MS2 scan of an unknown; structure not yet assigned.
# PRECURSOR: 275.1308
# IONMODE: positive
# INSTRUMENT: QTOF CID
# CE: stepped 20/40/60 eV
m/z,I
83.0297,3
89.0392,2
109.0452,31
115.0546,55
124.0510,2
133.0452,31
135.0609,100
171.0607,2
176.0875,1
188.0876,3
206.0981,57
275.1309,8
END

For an [M+H]+ ion, the uncharged species has mass 275.1308 - 1.0073 = 274.1235 Da.
21 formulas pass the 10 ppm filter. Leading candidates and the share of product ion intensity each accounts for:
C6H17ClF2N8 +0.9 ppm, 46%
C14H15FN4O +1.9 ppm, 100%
C11H16F2N4O2 -2.2 ppm, 70%
C12H20FN2O2P -4.1 ppm, 48%
C7H12F2N10 +7.6 ppm, 80%
On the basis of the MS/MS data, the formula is C14H15FN4O (+1.9 ppm; 9 rings and double bonds).
Identify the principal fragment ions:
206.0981 C12H13FNO+, loss of C2H3N3
135.0609 C9H8F+, loss of C5H8N4O
133.0452 C9H6F+, loss of C5H10N4O
115.0546 C9H7+, loss of C5H9FN4O
109.0452 C7H6F+, loss of C7H10N4O; fluorobenzyl
Portions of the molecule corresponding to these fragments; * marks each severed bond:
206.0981 *CCC(=O)NC1CC1c1cccc(F)c1
135.0609 *C1CC1c1cccc(F)c1
133.0452 *C1CC1c1cccc(F)c1
115.0546 *c1cccc(C2CC2*)c1
Result: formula C14H15FN4O, SMILES O=C(CCn1ccnn1)NC1CC1c1cccc(F)c1
